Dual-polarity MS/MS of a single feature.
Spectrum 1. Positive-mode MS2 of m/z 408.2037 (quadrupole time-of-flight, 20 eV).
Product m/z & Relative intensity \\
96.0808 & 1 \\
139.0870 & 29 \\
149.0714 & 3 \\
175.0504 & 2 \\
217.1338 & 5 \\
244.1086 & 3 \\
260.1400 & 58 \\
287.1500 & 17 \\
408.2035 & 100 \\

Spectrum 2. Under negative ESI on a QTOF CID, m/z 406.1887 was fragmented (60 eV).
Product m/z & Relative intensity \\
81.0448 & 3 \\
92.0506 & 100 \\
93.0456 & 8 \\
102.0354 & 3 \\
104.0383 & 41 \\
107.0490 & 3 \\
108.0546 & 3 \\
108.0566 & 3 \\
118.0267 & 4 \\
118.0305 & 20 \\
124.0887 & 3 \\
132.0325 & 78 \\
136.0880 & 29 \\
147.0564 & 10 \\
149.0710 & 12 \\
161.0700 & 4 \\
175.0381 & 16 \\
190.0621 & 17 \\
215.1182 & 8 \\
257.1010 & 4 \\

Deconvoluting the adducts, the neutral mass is 407.1964 from 408.2037 as [M+H]+, 407.1960 from 406.1887 as [M-H]-.
FORMULA	C22H25N5O3
FRAGMENTS	from the [M+H]+ precursor, 287.1500 C15H19N4O2+, 260.1400 C14H18N3O2+, 217.1338 C13H17N2O+, 149.0714 C8H9N2O+, 139.0870 C7H11N2O+
SMILES	COc1cccc(-c2noc(NC3CCN(CC(=O)Nc4ccccc4)CC3)n2)c1
NAME	2-(4-{[3-(3-methoxyphenyl)-1,2,4-oxadiazol-5-yl]amino}piperidin-1-yl)-N-phenylacetamide
